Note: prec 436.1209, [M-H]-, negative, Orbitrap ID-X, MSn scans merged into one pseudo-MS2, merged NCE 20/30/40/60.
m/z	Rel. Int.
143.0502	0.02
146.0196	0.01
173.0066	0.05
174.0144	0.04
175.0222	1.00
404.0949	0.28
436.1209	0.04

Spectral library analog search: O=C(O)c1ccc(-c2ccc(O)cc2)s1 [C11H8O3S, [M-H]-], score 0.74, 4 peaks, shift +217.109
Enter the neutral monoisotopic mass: 437.1297
Candidate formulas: C12H27Cl2FN7O3P (+1.8 ppm), C24H23NO5S (-3.5 ppm), C12H23N9O5S2 (+4.2 ppm); 111 CHNOPSFCl formulas within 5 ppm
Neutral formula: C24H23NO5S
Label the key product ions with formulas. 404.0949 C23H18NO4S-, 175.0222 C10H7OS-, 174.0144 C10H6OS-, 173.0066 C10H5OS-
Which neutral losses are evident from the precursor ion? CH4O (methanol) to 404.0949
Tentative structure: COC(Cc1ccc(OCCc2nc(-c3ccccc3)oc2C)c2ccsc12)C(=O)O
Structure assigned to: Aleglitazar
